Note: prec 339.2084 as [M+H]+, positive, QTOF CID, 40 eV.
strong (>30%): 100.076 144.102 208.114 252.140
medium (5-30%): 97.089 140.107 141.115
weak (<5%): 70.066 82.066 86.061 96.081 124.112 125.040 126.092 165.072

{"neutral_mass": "338.2006", "formula": "C18H27FN2O3", "diagnostic_ions": "100.076 = methylene-morpholinium", "smiles": "OC(CN1CCOCC1)CN1CCC(Oc2ccc(F)cc2)CC1"}
